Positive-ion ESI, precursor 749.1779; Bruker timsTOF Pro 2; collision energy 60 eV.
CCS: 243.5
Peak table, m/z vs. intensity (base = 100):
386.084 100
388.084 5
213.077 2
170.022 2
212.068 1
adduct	[2M+Na]+
formula	C18H18FNO4S
groups	sulfonamide; benzene ring; pyrrolidine; aryl fluoride
smiles	O=S(=O)(Cc1ccccc1F)N1CCCC1c1ccc2c(c1)OCO2
name	2-(1,3-dioxaindan-5-yl)-1-[(2-fluorophenyl)methanesulfonyl]pyrrolidine
